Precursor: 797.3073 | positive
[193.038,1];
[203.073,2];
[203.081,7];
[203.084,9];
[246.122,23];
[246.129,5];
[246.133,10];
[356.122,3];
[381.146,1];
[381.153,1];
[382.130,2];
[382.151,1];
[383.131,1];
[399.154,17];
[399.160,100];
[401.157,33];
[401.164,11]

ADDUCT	[2M+H]+
NEUTRAL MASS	398.1510
FORMULA	C21H23ClN4O2
PRECURSOR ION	C42H47Cl2N8O4+
NAME	1-{3-[3-(3-chlorophenyl)piperazine-1-carbonyl]phenyl}-1,3-diazinan-2-one
SMILES	O=C(c1cccc(N2CCCNC2=O)c1)N1CCNC(c2cccc(Cl)c2)C1
INSTRUMENT	Bruker timsTOF Pro 2
COLLISION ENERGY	40 eV
CCS	284.1
